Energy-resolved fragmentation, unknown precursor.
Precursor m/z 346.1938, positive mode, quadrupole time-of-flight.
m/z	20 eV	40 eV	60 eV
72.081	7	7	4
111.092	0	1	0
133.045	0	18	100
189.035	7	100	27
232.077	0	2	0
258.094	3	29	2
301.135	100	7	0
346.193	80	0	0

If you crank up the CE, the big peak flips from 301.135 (C17H18FN2O2+) to 133.045 (C9H6F+).
Adduct	[M+H]+
Formula	C19H24FN3O2
Smiles	CN(C)CCN1CCN(C(=O)c2ccc(-c3ccc(F)cc3)o2)CC1
